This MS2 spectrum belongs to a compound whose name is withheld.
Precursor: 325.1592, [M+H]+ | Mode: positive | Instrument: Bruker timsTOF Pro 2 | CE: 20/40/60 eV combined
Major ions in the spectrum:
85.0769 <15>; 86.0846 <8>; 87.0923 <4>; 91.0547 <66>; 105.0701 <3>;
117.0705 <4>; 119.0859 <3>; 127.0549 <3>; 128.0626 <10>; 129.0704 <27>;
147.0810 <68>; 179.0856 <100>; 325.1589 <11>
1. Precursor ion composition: C16H25N2O3S+
2. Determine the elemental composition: C16H24N2O3S
3. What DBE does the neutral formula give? 6
4. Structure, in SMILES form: c1ccccc1CCCC(=O)N1CCN(S(=O)(=O)CC)CC1
